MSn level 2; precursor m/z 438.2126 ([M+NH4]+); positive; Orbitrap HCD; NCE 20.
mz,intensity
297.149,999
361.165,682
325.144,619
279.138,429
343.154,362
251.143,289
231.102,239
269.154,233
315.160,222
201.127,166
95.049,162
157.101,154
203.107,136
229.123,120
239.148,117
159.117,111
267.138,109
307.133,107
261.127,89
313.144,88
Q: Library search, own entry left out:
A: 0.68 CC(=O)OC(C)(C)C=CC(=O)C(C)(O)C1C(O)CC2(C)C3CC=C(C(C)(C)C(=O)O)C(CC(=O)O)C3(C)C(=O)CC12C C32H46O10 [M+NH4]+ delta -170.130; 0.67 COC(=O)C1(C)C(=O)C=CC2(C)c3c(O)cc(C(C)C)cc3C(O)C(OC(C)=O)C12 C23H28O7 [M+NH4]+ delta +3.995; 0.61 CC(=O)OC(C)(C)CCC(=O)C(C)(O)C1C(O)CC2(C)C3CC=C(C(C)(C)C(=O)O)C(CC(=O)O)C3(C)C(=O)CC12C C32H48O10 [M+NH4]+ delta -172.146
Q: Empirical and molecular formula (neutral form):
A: C22H28O8
Q: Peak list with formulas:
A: 361.165 C20H25O6+, 325.144 C20H21O4+, 297.149 C19H21O3+
Q: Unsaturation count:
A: 9
Q: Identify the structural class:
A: Gamma butyrolactones
Q: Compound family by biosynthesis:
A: Terpenoids / Diterpenoids / Colensane and Clerodane diterpenoids
Q: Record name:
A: Teumarin
Q: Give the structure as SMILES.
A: c1(C2CC3(C(=O)O2)C(C)CC(O)C2(COC(C)=O)C3CC(O)CC23CO3)ccoc1
Q: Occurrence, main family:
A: Lamiaceae
